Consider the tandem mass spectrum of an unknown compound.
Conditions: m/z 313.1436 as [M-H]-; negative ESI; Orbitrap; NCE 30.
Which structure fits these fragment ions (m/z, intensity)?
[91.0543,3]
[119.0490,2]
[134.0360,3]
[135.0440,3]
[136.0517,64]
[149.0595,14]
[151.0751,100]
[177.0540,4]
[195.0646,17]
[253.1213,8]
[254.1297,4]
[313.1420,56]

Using [M-H]-, the arithmetic 313.1436 + 1.0073 gives 314.1509 Da for M.
With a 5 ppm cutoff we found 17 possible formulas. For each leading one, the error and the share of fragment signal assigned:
C14H23ClN4O2 -0.2 ppm, 91%
C13H23N4O3P +0.3 ppm, 92%
C19H22O4 -3.0 ppm, 100%
C19H22O4 was retained as the molecular formula: -3.0 ppm, RDBE 9, best fragment agreement.
Main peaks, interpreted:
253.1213 C17H17O2-, loss of acetic acid (C2H4O2)
195.0646 C10H11O4-, loss of C9H10
151.0751 C9H11O2-, loss of C10H10O2
149.0595 C9H9O2-, loss of C10H12O2
136.0517 C8H8O2-, loss of C11H13O2
It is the C19H22O4 compound drawn as COc1ccc(CCC(=O)O)cc1OCCCc1ccccc1.
